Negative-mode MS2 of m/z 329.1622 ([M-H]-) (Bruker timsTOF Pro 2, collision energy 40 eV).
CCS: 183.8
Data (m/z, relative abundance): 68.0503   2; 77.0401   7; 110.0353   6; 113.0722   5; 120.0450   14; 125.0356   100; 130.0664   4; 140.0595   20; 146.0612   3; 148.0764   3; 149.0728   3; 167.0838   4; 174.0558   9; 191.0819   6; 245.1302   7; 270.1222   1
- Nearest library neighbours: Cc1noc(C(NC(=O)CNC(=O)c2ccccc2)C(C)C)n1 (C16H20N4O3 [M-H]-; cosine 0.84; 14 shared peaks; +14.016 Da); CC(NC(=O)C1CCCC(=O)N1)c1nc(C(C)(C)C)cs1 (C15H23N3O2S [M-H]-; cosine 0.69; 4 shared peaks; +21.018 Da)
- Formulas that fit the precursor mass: C17H22N4O3 (+0.9 ppm), C12H25F3N4OS (-1.9 ppm), C11H28Cl2N6O (-2.1 ppm), C14H23FN4O4 (-2.6 ppm), C15H29F3S2 (+9.7 ppm); 40 CHNOPSFCl formulas within 10 ppm
- Proposed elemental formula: C17H22N4O3
- Major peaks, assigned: 245.1302 C14H17N2O2-; 174.0558 C10H8NO2-; 125.0356 C5H5N2O2-; 120.0450 C7H6NO-; 77.0401 C6H5-
- Connectivity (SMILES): Cc1noc(C(NC(=O)C(C)NC(=O)c2ccccc2)C(C)C)n1
